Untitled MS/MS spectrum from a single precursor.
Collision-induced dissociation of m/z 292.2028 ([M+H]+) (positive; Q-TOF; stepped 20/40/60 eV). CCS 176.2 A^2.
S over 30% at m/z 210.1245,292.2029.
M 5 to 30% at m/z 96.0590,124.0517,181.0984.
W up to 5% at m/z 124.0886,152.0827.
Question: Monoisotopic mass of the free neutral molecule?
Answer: 291.1947
Question: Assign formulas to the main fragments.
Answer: 210.1245 C10H16N3O2+; 152.0827 C7H10N3O+; 124.0517 C5H6N3O+; 96.0590 C6H8O+
Question: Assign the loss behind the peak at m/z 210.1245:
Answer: C6H10
Question: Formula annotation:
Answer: C16H25N3O2
Question: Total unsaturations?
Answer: 6
Question: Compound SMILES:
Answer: CC1CN(c2cncc(OCC3CCCC3)n2)CCCO1
Question: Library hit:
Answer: 4-[6-(cyclopentylmethoxy)pyrazin-2-yl]-2-methyl-1,4-oxazepane
